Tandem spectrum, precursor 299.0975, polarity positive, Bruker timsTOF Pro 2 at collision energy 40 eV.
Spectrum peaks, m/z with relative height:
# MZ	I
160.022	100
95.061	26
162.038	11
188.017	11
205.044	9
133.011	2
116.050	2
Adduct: [M+H]+
Formula: C15H14N4OS
Smiles: Cc1cc(CNC(=O)c2cnc(-c3ccccc3)s2)[nH]n1
